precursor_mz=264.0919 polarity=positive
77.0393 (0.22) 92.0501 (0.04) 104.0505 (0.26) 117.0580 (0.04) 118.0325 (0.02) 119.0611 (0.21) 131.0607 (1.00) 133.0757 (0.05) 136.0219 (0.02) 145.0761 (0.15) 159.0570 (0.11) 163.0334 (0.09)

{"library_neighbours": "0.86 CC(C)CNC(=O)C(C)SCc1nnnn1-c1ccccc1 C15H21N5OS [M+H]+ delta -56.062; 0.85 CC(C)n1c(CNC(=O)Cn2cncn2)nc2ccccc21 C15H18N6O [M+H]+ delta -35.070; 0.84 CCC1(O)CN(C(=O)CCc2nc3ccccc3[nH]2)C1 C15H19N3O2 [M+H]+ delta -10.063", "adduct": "[M+H]+", "formula": "C11H13N5OS", "diagnostic_ions": "77.0393 = phenyl", "smiles": "CC(SCc1nnnn1-c1ccccc1)C(N)=O", "instrument": "Bruker timsTOF Pro 2", "collision_energy": "40 eV", "ccs": "155.1"}
